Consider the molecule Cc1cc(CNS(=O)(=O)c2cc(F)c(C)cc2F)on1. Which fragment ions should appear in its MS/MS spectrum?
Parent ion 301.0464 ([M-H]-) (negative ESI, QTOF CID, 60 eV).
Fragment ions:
w up to 5%: 87.0236 [C7H3-]. m 5 to 30%: 127.0376 [C7H5F2-]. s over 30%: 77.9655 [NO2S-], 107.0300 [C7H4F-].
